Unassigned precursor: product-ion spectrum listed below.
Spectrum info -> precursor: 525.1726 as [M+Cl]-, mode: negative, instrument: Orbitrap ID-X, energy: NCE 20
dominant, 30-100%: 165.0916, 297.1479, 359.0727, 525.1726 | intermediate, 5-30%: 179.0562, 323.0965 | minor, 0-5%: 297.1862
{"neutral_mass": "490.2050", "formula": "C22H34O12", "rdbe": "6", "groups": "ester; alcohol; glycoside", "smiles": "C1(C)=C(C(=O)OC2OC(COC3OC(CO)C(O)C(O)C3O)C(O)C(O)C2O)C(C)(C)CC=C1", "name": "jasminoside R", "reported_from": "Gardenia jasminoides"}
